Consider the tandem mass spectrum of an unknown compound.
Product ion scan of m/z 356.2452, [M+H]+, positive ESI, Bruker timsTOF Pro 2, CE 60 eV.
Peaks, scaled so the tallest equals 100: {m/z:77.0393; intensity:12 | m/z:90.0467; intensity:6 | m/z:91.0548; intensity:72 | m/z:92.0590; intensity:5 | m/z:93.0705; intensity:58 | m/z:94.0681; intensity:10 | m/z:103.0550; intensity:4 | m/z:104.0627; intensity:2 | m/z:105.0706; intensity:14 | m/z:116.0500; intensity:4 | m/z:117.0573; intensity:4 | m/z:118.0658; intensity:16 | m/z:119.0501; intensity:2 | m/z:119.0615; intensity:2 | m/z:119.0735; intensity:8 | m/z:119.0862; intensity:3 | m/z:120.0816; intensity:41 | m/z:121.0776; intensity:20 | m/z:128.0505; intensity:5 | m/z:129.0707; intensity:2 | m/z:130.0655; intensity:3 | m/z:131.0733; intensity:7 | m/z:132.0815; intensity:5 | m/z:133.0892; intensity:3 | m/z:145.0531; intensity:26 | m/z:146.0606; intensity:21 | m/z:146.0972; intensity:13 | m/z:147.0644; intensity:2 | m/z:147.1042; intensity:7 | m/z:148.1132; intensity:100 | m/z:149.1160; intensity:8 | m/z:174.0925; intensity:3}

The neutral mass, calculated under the [M+H]+ assumption, is 356.2452 - 1.0073 = 355.2379 Da.
10 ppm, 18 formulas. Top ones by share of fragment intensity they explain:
C17H30FN5O2 -1.2 ppm, 90%
C20H29N5O +2.0 ppm, 91%
C18H34N3O2P -2.6 ppm, 90%
Top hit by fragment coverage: C20H29N5O [+2.0 ppm, RDBE 9]
The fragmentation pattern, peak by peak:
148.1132 C10H14N+, loss of C10H16N4O
121.0776 C7H9N2+, loss of C13H21N3O
120.0816 C8H10N+, loss of C12H20N4O
118.0658 C8H8N+, loss of C12H22N4O
105.0706 C8H9+, loss of C12H21N5O
93.0705 C7H9+, loss of C13H21N5O
91.0548 C7H7+, loss of C13H23N5O; benzyl/tropylium
Each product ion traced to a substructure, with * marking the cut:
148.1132 *Cc1ccc(CN(C)C)cc1
121.0776 *C1CCc2[nH]ncc2C1
105.0706 *Cc1ccc(C*)cc1
Our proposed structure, CCN(Cc1ccc(CN(C)C)cc1)C(=O)NC1CCc2[nH]ncc2C1, matches the formula C20H29N5O.
